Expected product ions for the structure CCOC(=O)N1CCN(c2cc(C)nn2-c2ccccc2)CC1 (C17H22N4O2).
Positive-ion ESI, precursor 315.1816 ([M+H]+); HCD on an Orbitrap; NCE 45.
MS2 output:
[44.0492 <3> | 68.0490 <4> | 70.0647 <10> | 81.0331 <3> | 109.0755 <3> | 111.0911 <4> | 118.0647 <4> | 130.0647 <5> | 133.0755 <7> | 150.0910 <4> | 157.0758 <3> | 159.0913 <6> | 200.1181 <4> | 202.1337 <13> | 218.1174 <2> | 229.0975 <5> | 243.1605 <100> | 269.1404 <2> | 287.1508 <17> | 315.1812 <18>]
